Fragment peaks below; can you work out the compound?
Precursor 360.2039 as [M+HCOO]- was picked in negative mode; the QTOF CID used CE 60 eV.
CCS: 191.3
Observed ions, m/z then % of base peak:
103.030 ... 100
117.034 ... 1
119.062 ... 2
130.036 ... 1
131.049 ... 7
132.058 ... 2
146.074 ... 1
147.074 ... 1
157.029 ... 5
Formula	C17H25N5O
Smiles	CCN1CCCC(CNC(=O)CN(C)c2ccc(C#N)cn2)C1
